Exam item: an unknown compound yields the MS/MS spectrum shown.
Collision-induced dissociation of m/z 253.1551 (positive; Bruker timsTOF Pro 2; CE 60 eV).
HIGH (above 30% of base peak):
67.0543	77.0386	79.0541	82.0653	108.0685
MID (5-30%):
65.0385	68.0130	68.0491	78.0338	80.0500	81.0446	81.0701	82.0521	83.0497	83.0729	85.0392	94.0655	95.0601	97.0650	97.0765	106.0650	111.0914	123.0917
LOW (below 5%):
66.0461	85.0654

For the [M+H]+ case the neutral comes to 253.1551 - 1.0073 = 252.1478 Da.
Accurate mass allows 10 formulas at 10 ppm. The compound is C13H20N2O3 (+1.7 ppm, 5 rings plus double bonds).
Fragment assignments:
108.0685 C6H8N2+, loss of C7H13O3
95.0601 C5H7N2+, loss of C8H14O3
85.0392 C3H5N2O+, loss of C10H16O2
82.0521 C4H6N2+, loss of C9H15O3
81.0701 C6H9+, loss of C7H12N2O3
81.0446 C4H5N2+, loss of C9H16O3
79.0541 C6H7+, loss of C7H14N2O3
68.0130 C3H2NO+, loss of C10H19NO2
67.0543 C5H7+, loss of C8H14N2O3
Fragment-to-structure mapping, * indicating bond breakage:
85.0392 *Cc1noc(*)n1
Our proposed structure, O1CCCCC1Cc1noc(C2CCOCC2)n1, matches the formula C13H20N2O3.
